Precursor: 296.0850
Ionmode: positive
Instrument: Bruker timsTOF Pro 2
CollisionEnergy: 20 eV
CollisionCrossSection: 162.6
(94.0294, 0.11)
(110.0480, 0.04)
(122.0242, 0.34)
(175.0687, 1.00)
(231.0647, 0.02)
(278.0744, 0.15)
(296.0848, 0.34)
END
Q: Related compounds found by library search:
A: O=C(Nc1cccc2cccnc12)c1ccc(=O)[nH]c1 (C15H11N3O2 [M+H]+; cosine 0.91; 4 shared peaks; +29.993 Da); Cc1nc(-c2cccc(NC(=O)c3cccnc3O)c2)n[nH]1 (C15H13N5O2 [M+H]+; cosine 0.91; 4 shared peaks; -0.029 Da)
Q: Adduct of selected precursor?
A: [M+H]+
Q: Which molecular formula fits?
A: C13H11F2N3O3
Q: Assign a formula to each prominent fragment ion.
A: 278.0744 C13H10F2N3O2+; 175.0687 C7H9F2N2O+; 110.0480 C5H6N2O+
Q: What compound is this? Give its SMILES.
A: C(F)(F)COc1ncccc1NC(=O)c1ncccc1O
